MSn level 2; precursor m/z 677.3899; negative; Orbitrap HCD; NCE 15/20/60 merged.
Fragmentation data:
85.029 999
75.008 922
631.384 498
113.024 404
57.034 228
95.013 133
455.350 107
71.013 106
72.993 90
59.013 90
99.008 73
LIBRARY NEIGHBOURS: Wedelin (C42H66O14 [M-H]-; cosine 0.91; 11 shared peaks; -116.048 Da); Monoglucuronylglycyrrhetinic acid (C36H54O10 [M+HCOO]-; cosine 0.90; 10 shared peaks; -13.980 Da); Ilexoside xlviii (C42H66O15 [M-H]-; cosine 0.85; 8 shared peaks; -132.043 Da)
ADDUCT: [M+HCOO]-
NEUTRAL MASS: 632.3924
FORMULA: C36H56O9
RDBE: 9
NP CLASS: Terpenoids > Triterpenoids
SMILES: CC1(C)CCC2(C(=O)O)CCC3(C)C(=CCC4C5(C)CCC(OC6OC(C(=O)O)C(O)C(O)C6O)C(C)(C)C5CCC43C)C2C1
NAME: Calenduloside E
REPORTED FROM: Hedera taurica, Aralia elata, Hedera helix and 11 more
